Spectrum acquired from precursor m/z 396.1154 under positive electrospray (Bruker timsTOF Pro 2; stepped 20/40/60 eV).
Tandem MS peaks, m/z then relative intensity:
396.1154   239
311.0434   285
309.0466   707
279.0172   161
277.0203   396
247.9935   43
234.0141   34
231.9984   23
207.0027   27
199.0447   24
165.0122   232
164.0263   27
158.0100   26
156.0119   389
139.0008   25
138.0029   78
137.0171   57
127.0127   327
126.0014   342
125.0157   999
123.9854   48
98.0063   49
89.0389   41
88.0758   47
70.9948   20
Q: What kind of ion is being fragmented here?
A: [M+H]+
Q: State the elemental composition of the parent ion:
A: C18H23ClN3O3S+
Q: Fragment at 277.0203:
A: C13H10ClN2OS+
Q: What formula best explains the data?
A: C18H22ClN3O3S
Q: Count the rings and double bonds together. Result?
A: 9
Q: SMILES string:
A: COCc1ncsc1C(=O)NCC(c1ccc(Cl)cc1)N1CCOCC1
